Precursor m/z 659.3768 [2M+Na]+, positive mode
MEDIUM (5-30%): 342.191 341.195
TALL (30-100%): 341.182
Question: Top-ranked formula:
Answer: C18H26N2O3
Question: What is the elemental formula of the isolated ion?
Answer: C36H52N4NaO6+
Question: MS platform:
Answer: Bruker timsTOF Pro 2
Question: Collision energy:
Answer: 60 eV
Question: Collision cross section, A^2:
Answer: 250.5
